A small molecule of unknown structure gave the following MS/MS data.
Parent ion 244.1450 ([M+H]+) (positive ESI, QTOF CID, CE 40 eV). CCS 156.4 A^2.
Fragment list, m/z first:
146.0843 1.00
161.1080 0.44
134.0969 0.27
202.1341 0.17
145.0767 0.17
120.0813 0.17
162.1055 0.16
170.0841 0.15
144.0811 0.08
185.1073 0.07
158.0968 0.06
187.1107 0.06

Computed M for [M+H]+: 244.1450 - 1.0073 = 243.1377
Got 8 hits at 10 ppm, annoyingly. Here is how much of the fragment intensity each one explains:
C14H17N3O +2.3 ppm, 100%
C11H18FN3O2 -2.4 ppm, 21%
C12H22NO2P -4.5 ppm, 21%
C7H14FN9 +8.7 ppm, 94%
Formula C14H17N3O matches the most product ion signal (+2.3 ppm, 8 rings plus double bonds).
Top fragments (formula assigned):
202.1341 C12H16N3+, loss of ketene (C2H2O)
185.1073 C12H13N2+, loss of C2H5NO
170.0841 C11H10N2+, loss of C3H8NO
Everything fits CC(=O)Nc1cc(C)nn1-c1ccc(C)cc1C, a C14H17N3O molecule.
